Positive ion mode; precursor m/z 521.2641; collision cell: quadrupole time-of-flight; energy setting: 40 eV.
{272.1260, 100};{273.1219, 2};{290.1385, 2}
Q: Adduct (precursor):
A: [2M+Na]+
Q: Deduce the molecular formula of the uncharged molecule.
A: C14H19NO3
Q: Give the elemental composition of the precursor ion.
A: C28H38N2NaO6+
Q: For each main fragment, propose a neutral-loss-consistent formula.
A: 272.1260 C14H19NNaO3+
